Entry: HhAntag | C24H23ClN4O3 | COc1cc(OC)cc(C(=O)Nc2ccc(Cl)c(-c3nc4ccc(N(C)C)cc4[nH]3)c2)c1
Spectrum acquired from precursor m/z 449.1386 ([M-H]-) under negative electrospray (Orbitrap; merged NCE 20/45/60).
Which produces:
+++ (over 30%): 449.138 [C24H22ClN4O3-]
++ (5 to 30%): 311.069 [C16H12ClN4O-]	433.106 [C23H18ClN4O3-]	108.021
